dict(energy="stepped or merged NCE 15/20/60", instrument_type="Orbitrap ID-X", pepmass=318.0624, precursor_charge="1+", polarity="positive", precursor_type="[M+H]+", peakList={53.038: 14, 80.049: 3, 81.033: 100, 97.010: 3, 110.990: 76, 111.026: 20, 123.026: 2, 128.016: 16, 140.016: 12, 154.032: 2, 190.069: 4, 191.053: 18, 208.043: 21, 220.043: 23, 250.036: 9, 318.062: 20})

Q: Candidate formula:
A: C16H15NO2S2
Q: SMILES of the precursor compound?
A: O=C(c1cccs1)N(CCc1cccs1)Cc1ccoc1
